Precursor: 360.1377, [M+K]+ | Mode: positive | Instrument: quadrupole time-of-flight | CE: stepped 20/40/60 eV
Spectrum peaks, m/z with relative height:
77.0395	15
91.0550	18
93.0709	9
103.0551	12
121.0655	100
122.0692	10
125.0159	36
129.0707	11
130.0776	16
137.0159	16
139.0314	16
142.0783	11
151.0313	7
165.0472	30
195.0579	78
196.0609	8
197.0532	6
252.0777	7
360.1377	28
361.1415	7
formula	C21H23NO2
smiles	COc1ccccc1C1CC1C(=O)NCC1CCc2ccccc21
